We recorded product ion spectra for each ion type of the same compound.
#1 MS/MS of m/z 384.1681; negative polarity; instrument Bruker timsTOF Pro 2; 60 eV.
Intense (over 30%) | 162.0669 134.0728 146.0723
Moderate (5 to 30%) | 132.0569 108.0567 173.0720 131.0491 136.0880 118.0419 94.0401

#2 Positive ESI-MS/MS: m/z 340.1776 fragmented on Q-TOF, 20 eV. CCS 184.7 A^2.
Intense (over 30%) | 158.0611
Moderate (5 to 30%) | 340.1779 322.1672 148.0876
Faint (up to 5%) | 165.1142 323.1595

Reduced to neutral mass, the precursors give 339.1699 from 384.1681 as [M+HCOO]-, 339.1703 from 340.1776 as [M+H]+.
FORMULA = C18H21N5O2
FRAGMENTS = from the [M+HCOO]- precursor, 162.0669 C8H8N3O-; 146.0723 C8H8N3-; 134.0728 C7H8N3-; 132.0569 C7H6N3-; 108.0567 C5H6N3-
SMILES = Cn1cc(C(=O)NCC2CC(c3nnc[nH]3)CC2O)c2ccccc21
